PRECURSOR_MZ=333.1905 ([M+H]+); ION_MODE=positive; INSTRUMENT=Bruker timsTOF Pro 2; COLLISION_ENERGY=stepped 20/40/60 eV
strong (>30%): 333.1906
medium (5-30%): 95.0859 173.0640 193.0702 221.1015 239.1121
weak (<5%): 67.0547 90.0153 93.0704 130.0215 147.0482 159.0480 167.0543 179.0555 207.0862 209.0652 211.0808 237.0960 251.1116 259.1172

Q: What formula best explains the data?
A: C15H23F3N4O
Q: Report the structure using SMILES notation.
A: CCn1c(CC(F)(F)F)nnc1N1CCOC2(CCCCC2)C1
